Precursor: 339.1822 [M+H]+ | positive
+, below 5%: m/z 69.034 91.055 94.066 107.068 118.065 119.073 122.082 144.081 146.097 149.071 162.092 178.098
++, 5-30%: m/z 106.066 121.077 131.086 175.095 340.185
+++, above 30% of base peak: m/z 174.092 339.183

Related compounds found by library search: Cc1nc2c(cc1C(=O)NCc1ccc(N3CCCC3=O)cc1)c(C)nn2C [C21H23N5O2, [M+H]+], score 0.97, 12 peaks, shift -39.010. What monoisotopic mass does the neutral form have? 338.1743. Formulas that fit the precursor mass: C19H22N4O2 (+1.9 ppm), C9H23FN10OS (-3.5 ppm), C15H30O6S (-4.1 ppm), C12H27N4O5P (+8.9 ppm); 39 CHNOPSFCl formulas within 10 ppm. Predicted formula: C19H22N4O2. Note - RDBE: 11. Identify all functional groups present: amide, lactam, benzene ring, imidazole. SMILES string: O=C(NCc1ccc(N2CCCC2=O)cc1)C1CCn2cncc2C1. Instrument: Bruker timsTOF Pro 2. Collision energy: stepped 20/40/60 eV. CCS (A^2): 172.8.
